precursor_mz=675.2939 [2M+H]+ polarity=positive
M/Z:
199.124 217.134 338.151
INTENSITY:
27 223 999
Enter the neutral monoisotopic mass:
337.1426
Proposed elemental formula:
C19H19N3O3
Which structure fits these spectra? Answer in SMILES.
O=C1Nc2ccccc2C1C1CCN(C(=O)c2cccnc2O)CC1
MS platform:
Bruker timsTOF Pro 2
Energy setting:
40 eV
Collision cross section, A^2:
257.8
